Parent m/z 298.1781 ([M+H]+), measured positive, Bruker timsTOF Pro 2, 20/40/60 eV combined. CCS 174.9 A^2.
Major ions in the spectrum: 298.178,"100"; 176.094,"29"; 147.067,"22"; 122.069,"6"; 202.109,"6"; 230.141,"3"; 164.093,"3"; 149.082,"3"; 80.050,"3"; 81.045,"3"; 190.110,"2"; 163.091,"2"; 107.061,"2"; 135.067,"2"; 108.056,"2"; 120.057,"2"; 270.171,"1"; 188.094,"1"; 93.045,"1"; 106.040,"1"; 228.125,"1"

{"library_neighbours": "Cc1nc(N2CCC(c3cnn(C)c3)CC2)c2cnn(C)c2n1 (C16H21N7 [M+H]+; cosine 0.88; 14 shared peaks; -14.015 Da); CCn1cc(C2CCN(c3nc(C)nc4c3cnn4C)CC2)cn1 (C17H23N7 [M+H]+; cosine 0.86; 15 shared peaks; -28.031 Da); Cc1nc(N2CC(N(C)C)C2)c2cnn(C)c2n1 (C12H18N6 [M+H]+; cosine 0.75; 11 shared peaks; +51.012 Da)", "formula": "C15H19N7", "fragments": "202.109 C10H12N5+; 176.094 C8H10N5+; 147.067 C7H7N4+", "smiles": "Cc1nc(N2CCC(c3cn[nH]c3)CC2)c2cnn(C)c2n1"}
